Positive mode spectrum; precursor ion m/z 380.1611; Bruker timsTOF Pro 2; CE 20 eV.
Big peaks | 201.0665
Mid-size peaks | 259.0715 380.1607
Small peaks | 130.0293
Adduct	[M+H]+
Formula	C21H21N3O4
Rdbe	13
Groups	ester, amide, benzene ring
Smiles	CCc1ccccc1NC(=O)COC(=O)c1nn(CC)c(=O)c2ccccc12
